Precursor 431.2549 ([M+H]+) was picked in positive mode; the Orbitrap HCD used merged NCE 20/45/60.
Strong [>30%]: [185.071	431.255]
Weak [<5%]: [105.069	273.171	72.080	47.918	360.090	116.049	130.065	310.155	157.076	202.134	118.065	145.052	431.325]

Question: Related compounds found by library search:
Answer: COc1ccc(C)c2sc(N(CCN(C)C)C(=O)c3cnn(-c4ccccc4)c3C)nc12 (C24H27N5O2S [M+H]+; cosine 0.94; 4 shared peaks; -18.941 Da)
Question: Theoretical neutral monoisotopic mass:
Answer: 430.2481
Question: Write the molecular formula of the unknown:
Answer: C25H30N6O
Question: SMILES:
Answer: Cc1c(C(=O)N2CC3CN(c4ccc(C(C)(C)C)nn4)CC3C2)cnn1-c1ccccc1
